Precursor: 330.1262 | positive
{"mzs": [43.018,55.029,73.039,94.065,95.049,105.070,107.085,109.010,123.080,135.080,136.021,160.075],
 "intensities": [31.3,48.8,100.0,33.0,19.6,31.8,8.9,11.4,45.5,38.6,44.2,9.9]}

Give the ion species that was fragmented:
[M+H]+
Formula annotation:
C17H19N3O2S
Canonical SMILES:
Cc1ccc(C)c(OCC(=O)NNC(=S)Nc2ccccc2)c1
Which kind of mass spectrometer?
Orbitrap ID-X
Which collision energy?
NCE 60
